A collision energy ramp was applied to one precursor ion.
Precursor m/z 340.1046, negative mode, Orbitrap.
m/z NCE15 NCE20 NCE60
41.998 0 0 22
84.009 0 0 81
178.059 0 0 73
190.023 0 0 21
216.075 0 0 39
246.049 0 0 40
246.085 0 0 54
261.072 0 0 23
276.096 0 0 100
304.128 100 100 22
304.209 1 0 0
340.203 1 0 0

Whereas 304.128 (C13H17F3N3O2-) is the most intense fragment under gentle conditions, 276.096 (C11H13F3N3O2-) prevails under harsh ones.
State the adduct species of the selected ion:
[M+Cl]-
What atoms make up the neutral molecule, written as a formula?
C13H18F3N3O2
Enter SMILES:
n1(C)nc(C(F)(F)F)c(C)c1NC(=O)C1(COC)CCC1
